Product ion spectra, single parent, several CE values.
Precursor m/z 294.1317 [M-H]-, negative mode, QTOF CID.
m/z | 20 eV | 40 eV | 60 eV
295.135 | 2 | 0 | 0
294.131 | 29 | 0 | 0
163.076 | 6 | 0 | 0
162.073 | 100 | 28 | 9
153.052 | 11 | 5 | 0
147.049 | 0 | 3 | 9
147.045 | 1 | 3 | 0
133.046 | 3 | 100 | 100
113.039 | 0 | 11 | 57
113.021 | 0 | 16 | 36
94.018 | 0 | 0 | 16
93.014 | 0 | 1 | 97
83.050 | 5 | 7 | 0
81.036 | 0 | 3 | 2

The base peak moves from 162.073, C10H9FN-, at the lowest energy to 133.046, C9H6F-, at the highest.
Question: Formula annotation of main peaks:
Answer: 162.073 C10H9FN-; 153.052 C9H7F2-; 133.046 C9H6F-; 113.039 C9H5-; 113.021 C6H3F2-; 93.014 C6H2F-
Question: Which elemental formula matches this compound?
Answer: C16H19F2NO2
Question: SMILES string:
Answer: O=C(NCC1(c2ccc(F)cc2F)CC1)C1(O)CCCC1
